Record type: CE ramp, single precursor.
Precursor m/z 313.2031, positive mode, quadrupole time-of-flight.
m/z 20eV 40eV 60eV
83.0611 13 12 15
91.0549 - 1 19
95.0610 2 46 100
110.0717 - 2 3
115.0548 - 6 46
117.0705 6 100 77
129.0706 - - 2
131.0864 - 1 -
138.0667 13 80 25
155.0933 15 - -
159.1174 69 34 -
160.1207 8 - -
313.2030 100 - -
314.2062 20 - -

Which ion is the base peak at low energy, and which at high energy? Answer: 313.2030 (C18H25N4O+) and 95.0610 (C5H7N2+), respectively.
{"adduct": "[M+H]+", "formula": "C18H24N4O", "smiles": "CC(C)c1ccc2c(c1)C(NC(=O)NCc1ccnn1C)CC2"}
